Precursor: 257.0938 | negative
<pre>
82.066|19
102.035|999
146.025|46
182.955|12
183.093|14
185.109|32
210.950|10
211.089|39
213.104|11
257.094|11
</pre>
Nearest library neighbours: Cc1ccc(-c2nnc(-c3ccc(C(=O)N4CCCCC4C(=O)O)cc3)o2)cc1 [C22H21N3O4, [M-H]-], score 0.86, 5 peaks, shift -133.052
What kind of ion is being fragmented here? [M-H]-
Provide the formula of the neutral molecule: C14H14N2O3
Parent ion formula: C14H13N2O3-
Give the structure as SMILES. N#Cc1ccc(C(=O)N2CCCCC2C(=O)O)cc1
Which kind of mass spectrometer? Orbitrap ID-X
CE: 30% (normalized)
